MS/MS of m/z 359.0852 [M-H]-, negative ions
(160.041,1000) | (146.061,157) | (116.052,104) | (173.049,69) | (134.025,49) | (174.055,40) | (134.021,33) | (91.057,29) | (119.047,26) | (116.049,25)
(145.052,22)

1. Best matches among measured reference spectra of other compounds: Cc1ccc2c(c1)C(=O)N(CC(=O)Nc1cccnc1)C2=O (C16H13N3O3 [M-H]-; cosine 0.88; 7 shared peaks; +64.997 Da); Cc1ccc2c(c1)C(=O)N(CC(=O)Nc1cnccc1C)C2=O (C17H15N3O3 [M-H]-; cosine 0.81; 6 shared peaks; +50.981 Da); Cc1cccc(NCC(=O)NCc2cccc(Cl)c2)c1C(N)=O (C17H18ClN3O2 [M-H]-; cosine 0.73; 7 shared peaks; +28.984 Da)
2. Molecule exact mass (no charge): 360.0922
3. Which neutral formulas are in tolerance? C18H20ClF3S (-0.4 ppm), C18H14F2N2O4 (+0.9 ppm), C15H21ClN2O4S (+3.9 ppm), C10H19ClF2N6O2S (-6.1 ppm); 125 CHNOPSFCl formulas within 10 ppm
4. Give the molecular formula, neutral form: C18H14F2N2O4
5. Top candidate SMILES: Cc1ccc2c(c1)C(=O)N(CC(=O)Nc1cccc(OC(F)F)c1)C2=O
6. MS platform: Bruker timsTOF Pro 2
7. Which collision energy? 60 eV
8. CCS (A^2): 183.9
